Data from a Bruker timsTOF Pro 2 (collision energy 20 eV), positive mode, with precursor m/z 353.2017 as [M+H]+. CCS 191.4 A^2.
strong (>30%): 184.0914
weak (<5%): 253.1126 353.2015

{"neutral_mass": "352.1933", "formula": "C17H28N4O2S", "groups": "tertiary amine; urea; piperazine; thiazole", "smiles": "O=C(NCCOC1CCCCC1)N1CCN(Cc2cscn2)CC1", "name": "N-[2-(cyclohexyloxy)ethyl]-4-[(1,3-thiazol-4-yl)methyl]piperazine-1-carboxamide"}
